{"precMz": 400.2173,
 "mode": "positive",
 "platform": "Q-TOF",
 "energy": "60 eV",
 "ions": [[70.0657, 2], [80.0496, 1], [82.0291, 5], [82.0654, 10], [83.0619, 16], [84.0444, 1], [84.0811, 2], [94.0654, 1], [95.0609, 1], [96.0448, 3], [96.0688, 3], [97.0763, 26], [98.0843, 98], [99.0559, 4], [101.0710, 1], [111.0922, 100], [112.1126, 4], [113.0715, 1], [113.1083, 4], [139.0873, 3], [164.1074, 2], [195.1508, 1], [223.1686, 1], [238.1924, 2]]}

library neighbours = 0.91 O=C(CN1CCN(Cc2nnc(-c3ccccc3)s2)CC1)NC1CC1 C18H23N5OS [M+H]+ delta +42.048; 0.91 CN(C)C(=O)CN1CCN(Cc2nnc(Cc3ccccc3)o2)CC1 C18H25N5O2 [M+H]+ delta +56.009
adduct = [M+H]+
formula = C21H29N5OS
fragments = 113.1083 C6H13N2+, 112.1126 C7H14N+, 111.0922 C6H11N2+, 98.0843 C5H10N2+, 97.0763 C5H9N2+, 83.0619 C4H7N2+, 82.0654 C5H8N+, 82.0291 C4H4NO+
rdbe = 10
name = N-cyclohexyl-2-{4-[(5-phenyl-1,3,4-thiadiazol-2-yl)methyl]piperazin-1-yl}acetamide
smiles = O=C(CN1CCN(Cc2nnc(-c3ccccc3)s2)CC1)NC1CCCCC1
